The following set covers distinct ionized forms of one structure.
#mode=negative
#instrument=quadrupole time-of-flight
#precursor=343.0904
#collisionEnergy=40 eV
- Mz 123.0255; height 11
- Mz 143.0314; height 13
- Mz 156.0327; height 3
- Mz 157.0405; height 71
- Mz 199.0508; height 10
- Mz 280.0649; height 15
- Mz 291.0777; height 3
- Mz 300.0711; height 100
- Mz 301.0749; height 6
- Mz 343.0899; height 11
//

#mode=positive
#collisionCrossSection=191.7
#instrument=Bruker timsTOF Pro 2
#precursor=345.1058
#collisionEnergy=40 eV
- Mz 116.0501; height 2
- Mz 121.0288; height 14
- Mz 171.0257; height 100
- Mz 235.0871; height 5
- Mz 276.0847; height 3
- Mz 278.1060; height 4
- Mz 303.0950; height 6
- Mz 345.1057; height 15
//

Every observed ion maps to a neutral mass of 344.0977 from 343.0904 as [M-H]-; 344.0985 from 345.1058 as [M+H]+.
Molecular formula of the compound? C18H14F2N2O3
Fragment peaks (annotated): from the [M+H]+ precursor, 303.0950 C16H13F2N2O2+; 235.0871 C15H11N2O+; 171.0257 C8H5F2O2+; 121.0288 C7H5O2+
Connectivity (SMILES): Cc1ncc(-c2ccc(NC(=O)c3ccc(OC(F)F)cc3)cc2)o1
